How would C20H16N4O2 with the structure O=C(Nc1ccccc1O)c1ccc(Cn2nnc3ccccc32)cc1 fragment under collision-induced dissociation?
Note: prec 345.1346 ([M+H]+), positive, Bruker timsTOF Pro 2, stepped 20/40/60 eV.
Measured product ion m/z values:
big peaks: m/z 208.0766 226.0873 118.0423 90.0474
mid-size peaks: m/z 345.1357 89.0395 108.0456 207.0690 120.0474 198.0920
small peaks: m/z 236.0824 80.0505 180.0814 107.0502 179.0735 152.0631
CCS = 193.0
